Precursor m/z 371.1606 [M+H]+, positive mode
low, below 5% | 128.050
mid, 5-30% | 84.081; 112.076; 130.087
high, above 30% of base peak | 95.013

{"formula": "C20H22N2O5", "fragments": "130.087 C6H12NO2+, 112.076 C6H10NO+, 95.013 C5H3O2+, 84.081 C5H10N+", "diagnostic_ions": "84.081 = tetrahydropyridinium (piperidine type)", "smiles": "O=C(NC(Cc1ccccc1)C(=O)N1CCCC(C(=O)O)C1)c1ccco1", "instrument": "Bruker timsTOF Pro 2", "collision_energy": "60 eV", "ccs": "183.7"}
